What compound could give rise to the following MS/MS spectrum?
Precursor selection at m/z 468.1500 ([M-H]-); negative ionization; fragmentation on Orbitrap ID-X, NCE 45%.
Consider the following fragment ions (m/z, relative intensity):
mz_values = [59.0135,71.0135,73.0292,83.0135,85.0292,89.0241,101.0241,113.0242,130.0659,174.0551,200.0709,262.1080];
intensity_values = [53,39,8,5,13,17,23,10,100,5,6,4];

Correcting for [M-H]-, the parent compound comes out at 468.1500 + 1.0073 = 469.1573 Da.
Q: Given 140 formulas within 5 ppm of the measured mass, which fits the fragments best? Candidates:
C20H22F3N5O5 -0.1 ppm, 100%
C22H28FNO7S +0.5 ppm, 100%
C21H27NO11 -2.4 ppm, 100%
Tied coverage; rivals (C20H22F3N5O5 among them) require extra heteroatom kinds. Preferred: C21H27NO11, -2.4 ppm, RDBE 9.
Taking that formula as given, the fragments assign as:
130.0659 C9H8N-, loss of C12H18O11
101.0241 C4H5O3-, loss of C17H21NO8
89.0241 C3H5O3-, loss of C18H21NO8
71.0135 C3H3O2-, loss of C18H23NO9
59.0135 C2H3O2-, loss of C19H23NO9; acetate or sugar cross-ring ion
Substructures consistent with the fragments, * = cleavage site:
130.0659 *Cc1cn(*)c2ccccc12
101.0241 *C(O)C(O)C(*)CO
59.0135 *CC(=O)O
Chemical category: Indolyl carboxylic acids and derivatives
Structure: OC1C(OC2C(O)C(O)COC2n2cc(CC(=O)O)c3ccccc32)OC(CO)C(O)C1O (C21H27NO11).
